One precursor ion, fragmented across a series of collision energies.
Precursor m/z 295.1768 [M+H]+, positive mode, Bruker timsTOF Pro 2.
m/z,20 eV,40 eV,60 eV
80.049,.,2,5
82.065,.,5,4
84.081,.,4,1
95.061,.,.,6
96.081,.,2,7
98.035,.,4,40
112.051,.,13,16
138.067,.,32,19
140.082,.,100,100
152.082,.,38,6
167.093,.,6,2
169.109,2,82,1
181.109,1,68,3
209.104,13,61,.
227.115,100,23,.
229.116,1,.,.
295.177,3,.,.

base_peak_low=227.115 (C9H15N4O3+); base_peak_high=140.082 (C6H10N3O+)
{"formula": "C14H22N4O3", "smiles": "O=C(COC1CCCC1)N1CCCC(c2nc(=O)[nH][nH]2)C1"}
